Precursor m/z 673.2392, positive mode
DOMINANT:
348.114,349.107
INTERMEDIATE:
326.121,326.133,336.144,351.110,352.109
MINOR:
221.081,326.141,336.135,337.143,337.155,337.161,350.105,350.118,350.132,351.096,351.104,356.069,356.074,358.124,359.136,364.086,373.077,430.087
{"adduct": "[2M+Na]+", "formula": "C15H17F2N3O3", "rdbe": "8", "instrument": "Bruker timsTOF Pro 2", "collision_energy": "20 eV", "ccs": "234.6"}
